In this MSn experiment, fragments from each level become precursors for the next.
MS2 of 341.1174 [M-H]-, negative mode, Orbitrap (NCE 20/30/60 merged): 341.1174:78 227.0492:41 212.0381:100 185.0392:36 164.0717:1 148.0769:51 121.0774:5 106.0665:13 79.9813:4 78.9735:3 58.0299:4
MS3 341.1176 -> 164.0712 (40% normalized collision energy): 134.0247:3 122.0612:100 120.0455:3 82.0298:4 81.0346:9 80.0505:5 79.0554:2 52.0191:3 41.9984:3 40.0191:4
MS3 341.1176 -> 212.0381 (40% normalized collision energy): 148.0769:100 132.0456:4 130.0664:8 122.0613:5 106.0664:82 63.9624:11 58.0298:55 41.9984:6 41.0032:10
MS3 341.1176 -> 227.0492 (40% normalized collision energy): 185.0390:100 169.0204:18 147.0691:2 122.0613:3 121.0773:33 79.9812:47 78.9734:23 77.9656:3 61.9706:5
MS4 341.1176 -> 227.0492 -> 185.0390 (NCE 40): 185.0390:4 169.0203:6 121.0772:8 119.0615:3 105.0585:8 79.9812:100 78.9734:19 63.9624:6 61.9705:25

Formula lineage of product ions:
C15H21N2O5S- -(C6H11NO2)-> C9H10NO3S-
C15H21N2O5S- -(C6H10O2)-> C9H11N2O3S- -(C2H2O)-> C7H9N2O2S-
Assigned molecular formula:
C15H22N2O5S
Tentative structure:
CC(=O)Nc1cc(S(=O)(=O)NC(CC(C)C)C(=O)O)ccc1C
